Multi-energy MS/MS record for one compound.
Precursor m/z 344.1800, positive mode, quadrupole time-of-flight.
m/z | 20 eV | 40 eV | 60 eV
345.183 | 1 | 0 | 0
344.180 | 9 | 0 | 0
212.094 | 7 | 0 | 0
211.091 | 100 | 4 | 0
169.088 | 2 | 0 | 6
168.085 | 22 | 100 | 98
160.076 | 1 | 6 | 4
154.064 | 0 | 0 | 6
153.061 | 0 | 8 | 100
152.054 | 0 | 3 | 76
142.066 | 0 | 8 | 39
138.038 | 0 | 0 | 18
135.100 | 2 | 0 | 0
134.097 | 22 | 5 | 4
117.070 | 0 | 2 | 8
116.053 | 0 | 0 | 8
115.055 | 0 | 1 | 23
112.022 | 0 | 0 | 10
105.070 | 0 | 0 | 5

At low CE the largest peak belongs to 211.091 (C10H15N2OS+); by high CE, 153.061 (C8H11NS+) is largest.
adduct: [M+H]+
fragments: 211.091 C10H15N2OS+; 168.085 C9H14NS+; 153.061 C8H11NS+; 152.054 C8H10NS+; 142.066 C10H8N+; 138.038 C7H8NS+; 134.097 C9H12N+; 115.055 C9H7+
formula: C19H25N3OS
smiles: CC(NC(=O)N1CCc2ccccc2C1)c1nc(C(C)(C)C)cs1
